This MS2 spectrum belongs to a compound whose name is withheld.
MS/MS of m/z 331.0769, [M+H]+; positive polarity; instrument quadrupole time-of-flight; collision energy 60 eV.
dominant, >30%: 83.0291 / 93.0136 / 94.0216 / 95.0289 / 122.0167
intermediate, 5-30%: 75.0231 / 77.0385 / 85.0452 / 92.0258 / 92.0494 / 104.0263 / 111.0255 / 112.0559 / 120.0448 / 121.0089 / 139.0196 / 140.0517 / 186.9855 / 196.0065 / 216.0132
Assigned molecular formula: C13H15FN2O5S. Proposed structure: CNS(=O)(=O)c1cc(C(=O)N2CCCC2C(=O)O)ccc1F.
